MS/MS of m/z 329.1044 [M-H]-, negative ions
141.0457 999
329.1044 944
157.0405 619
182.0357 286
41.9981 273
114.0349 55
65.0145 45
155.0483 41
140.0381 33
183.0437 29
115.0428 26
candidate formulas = C19H14N4O2 (0.0 ppm), C19H22OS2 (+1.4 ppm), C11H24ClN2O5P (+1.6 ppm), C10H23ClN4O4S (-3.6 ppm); 33 CHNOPSFCl formulas within 5 ppm
formula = C19H14N4O2
precursor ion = C19H13N4O2-
smiles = CCc1nc2cc(-c3noc(-c4cccc5[nH]ccc45)n3)ccc2o1
name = 2-ethyl-5-[5-(1H-indol-4-yl)-1,2,4-oxadiazol-3-yl]-1,3-benzoxazole
instrument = Orbitrap ID-X, MSn scans merged into one pseudo-MS2
collision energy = stepped or merged NCE 20/40/45/60
